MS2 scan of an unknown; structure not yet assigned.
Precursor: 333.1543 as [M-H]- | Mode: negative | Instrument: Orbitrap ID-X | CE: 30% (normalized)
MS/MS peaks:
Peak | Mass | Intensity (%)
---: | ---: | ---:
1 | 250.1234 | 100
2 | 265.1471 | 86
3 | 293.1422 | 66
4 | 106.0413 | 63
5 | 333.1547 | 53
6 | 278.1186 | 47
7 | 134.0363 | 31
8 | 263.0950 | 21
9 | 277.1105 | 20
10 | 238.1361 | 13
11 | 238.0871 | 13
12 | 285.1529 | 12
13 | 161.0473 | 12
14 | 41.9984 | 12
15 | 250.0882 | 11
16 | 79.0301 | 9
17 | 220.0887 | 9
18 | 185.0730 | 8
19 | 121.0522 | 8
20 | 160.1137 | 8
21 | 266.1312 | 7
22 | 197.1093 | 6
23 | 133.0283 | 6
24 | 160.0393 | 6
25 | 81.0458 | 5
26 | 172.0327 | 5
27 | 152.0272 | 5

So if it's [M-H]-, the molecule itself is 333.1543 + 1.0073 = 334.1616 Da.
5 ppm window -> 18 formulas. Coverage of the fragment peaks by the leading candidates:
C12H18N10O2 +0.5 ppm, 25%
C17H20F2N4O +3.2 ppm, 66%
C17H23FN4S -3.5 ppm, 51%
C13H25F3O6 +3.8 ppm, 36%
C17H28F2S2 +4.6 ppm, 39%
m/z 134.0363: C6H4N3O- (C17H20F2N4O); unassigned (C17H23FN4S).
With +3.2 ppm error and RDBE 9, C17H20F2N4O fits the fragments better than the alternatives.
So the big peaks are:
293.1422 C17H17N4O-, loss of F2H2
278.1186 C16H14N4O-, loss of CH5F2
277.1105 C16H13N4O-, loss of CH6F2
238.0871 C13H10N4O-, loss of C4H9F2
161.0473 C7H5N4O-, loss of C10H14F2
134.0363 C6H4N3O-, loss of C11H15F2N
106.0413 C5H4N3-, loss of C12H15F2NO
Pretty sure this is Cn1ncc(NC(=O)N2CC(C)(C)C2c2ccccc2)c1C(F)F - formula checks out as C17H20F2N4O.
